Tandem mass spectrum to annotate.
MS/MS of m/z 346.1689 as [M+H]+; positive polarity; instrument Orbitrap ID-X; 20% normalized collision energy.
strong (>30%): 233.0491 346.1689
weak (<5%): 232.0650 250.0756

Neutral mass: 345.1623. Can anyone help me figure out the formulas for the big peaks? 233.0491 C10H9N4OS+. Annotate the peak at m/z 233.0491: C10H9N4OS+. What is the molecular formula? C17H23N5OS. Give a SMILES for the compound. CC1CCCCC1NC(=O)CSc1nnc(-c2ccccc2)n1N.
